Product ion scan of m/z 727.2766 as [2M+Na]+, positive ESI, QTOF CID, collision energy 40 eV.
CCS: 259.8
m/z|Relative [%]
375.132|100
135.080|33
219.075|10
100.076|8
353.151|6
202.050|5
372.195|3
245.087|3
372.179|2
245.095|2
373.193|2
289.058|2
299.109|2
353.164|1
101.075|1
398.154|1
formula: C20H20N2O4
precursor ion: C40H40N4NaO8+
fragments: 375.132 C20H20N2NaO4+, 219.075 C11H11N2O3+, 202.050 C11H8NO3+, 135.080 C9H11O+
smiles: COc1ccccc1C(C)NC(=O)c1cccc(N2C(=O)CCC2=O)c1
